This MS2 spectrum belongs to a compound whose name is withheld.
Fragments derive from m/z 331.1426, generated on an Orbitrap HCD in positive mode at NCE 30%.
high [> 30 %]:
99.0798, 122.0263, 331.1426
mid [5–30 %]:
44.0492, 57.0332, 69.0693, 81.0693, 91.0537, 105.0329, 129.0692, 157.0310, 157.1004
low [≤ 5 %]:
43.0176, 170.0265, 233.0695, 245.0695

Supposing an [M+H]+ ion, M works out to 331.1426 - 1.0073 = 330.1353 Da.
30 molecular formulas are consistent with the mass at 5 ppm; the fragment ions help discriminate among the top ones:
C14H15FN8O +0.1 ppm, 100%
C13H22N4O4S -2.6 ppm, 100%
C11H16F2N8O2 -3.3 ppm, 100%
C13H19FN4O5 +4.2 ppm, 95%
C12H20FN6O2P -4.9 ppm, 98%
Tie-break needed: C13H22N4O4S = C14H15FN8O on fragment coverage. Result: C13H22N4O4S (-2.6 ppm, RDBE 5).
Working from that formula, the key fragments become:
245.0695 C8H13N4O3S+, loss of C5H10O
233.0695 C7H13N4O3S+, loss of C6H10O
122.0263 C3H8NO2S+, loss of C10H15N3O2
99.0798 C6H11O+, loss of C7H12N4O3S
81.0693 C6H9+, loss of C7H14N4O4S
69.0693 C5H9+, loss of C8H14N4O4S
57.0332 C3H5O+, loss of C10H18N4O3S
44.0492 C2H6N+, loss of C11H17N3O4S
43.0176 C2H3O+, loss of C11H20N4O3S
Fragment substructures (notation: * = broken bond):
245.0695 *Cn1cc(NC(=O)CN(C)S(C)(=O)=O)cn1
233.0695 *n1cc(NC(=O)CN(C)S(C)(=O)=O)cn1
122.0263 *CN(C)S(C)(=O)=O
99.0798 *CC1CCOCC1
The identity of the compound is CN(CC(=O)Nc1cnn(CC2CCOCC2)c1)S(C)(=O)=O, formula C13H22N4O4S.
